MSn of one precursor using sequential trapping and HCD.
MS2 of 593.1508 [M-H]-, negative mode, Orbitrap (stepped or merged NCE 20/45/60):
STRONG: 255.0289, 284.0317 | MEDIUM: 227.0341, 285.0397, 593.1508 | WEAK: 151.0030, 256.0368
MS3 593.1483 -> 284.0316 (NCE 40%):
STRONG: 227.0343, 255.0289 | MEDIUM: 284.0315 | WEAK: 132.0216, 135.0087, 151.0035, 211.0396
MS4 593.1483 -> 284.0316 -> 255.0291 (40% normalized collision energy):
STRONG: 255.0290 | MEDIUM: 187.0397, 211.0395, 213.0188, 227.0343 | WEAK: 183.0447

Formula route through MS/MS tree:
C27H29O15- -(C12H21O9)-> C15H8O6- -(CHO)-> C14H7O5-
1. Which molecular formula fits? C27H30O15
2. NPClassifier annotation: Shikimates and Phenylpropanoids; Flavonoids; Flavonols
3. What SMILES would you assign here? CC1OC(OC2C(Oc3c(-c4ccc(O)cc4)oc4cc(O)cc(O)c4c3=O)OC(CO)C(O)C2O)C(O)C(O)C1O
4. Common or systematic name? Kaempferol-3-glucorhamnoside
